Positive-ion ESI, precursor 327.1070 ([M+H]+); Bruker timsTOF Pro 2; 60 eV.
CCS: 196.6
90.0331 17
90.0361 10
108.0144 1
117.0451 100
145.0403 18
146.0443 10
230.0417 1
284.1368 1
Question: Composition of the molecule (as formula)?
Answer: C14H13F3N4O2
Question: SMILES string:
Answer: NC(=O)C1CN(C(=O)c2ccc3[nH]cnc3c2)CC1C(F)(F)F
Question: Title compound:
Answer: (3S,4S)-1-(1H-1,3-benzodiazole-5-carbonyl)-4-(trifluoromethyl)pyrrolidine-3-carboxamide
